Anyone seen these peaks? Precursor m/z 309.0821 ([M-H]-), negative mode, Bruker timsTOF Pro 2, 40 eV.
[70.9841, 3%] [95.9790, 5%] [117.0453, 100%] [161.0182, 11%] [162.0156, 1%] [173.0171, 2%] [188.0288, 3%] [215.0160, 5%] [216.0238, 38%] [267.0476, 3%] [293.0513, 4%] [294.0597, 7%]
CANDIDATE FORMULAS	C16H14N4OS (+1.8 ppm), C14H21Cl2FO2 (-2.9 ppm), C13H12F6N2 (-3.5 ppm), C12H20ClFN2O2S (-7.8 ppm); 59 CHNOPSFCl formulas within 10 ppm
FORMULA	C16H14N4OS
FRAGMENTS	294.0597 C15H10N4OS-, 293.0513 C15H9N4OS-, 216.0238 C10H6N3OS-, 215.0160 C10H5N3OS-, 188.0288 C9H6N3S-
NAME	N-[4-(methylsulfanyl)-1-phenyl-1H-pyrazol-5-yl]pyridine-3-carboxamide
SMILES	c1ccccc1-n1ncc(SC)c1NC(=O)c1cccnc1
